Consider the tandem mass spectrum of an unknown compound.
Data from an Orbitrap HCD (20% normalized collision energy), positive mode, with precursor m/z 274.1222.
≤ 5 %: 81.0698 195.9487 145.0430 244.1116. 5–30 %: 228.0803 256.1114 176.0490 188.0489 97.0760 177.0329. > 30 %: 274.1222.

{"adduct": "[M+H]+", "neutral_mass": "273.1147", "precursor_ion": "C11H20N3O3S+", "fragments": "256.1114 C11H18N3O2S+, 228.0803 C9H14N3O2S+, 188.0489 C6H10N3O2S+, 176.0490 C5H10N3O2S+, 97.0760 C5H9N2+, 81.0698 C6H9+", "neutral_losses": "H2O (water) to 256.1114", "formula": "C11H19N3O3S", "rdbe": "4", "groups": "alcohol; sulfonamide; pyrrolidine; imidazole", "smiles": "Cc1nc(S(=O)(=O)N2CCCC2CCO)cn1C"}
